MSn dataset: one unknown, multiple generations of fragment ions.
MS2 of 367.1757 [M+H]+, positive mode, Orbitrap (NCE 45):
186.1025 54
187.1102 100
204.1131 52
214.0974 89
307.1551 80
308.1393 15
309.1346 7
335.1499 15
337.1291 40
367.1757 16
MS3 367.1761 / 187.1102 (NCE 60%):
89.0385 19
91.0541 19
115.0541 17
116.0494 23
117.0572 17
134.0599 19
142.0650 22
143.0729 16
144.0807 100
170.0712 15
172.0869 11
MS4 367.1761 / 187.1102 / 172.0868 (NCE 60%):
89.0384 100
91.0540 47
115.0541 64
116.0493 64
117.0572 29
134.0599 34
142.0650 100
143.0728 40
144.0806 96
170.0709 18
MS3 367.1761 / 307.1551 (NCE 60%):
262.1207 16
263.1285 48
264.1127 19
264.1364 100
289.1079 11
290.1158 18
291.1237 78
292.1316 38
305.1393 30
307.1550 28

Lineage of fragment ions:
C20H23N4O3+, minus C9H10NO3 gives C11H13N3+, minus CH3 gives C10H10N3+
C20H23N4O3+, minus C2H4O2 gives C18H19N4O+
Which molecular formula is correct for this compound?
C20H22N4O3
Tentative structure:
COc1ccc(OC)c(NC(=O)c2c3c(nc4c2c(C)nn4C)CCC3)c1
So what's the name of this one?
N-(2,5-dimethoxyphenyl)-1,3-dimethyl-1,5,6,7-tetrahydrocyclopenta[b]pyrazolo[4,3-e]pyridine-4-carboxamide
